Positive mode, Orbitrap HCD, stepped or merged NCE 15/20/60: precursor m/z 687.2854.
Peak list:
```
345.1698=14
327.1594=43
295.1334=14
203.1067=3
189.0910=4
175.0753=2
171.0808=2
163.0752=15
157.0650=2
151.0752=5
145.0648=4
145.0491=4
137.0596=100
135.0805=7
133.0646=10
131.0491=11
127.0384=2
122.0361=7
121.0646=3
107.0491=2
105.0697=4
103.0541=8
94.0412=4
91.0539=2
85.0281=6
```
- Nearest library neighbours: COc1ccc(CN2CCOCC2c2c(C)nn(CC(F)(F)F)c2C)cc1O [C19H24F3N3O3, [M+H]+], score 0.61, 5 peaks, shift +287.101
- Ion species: [M+H]+
- Formula: C32H46O16
- Can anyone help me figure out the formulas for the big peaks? 345.1698 C20H25O5+, 327.1594 C20H23O4+, 295.1334 C19H19O3+, 163.0752 C10H11O2+, 137.0596 C8H9O2+
- Which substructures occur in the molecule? phenol, alcohol, methoxy, glycoside, benzene ring
- Annotation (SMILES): COc1cc(CC(COC2OC(CO)C(O)C(O)C2O)C(COC2OC(CO)C(O)C(O)C2O)Cc2ccc(O)c(OC)c2)ccc1O
- So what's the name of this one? Secoisolariciresinol diglucoside
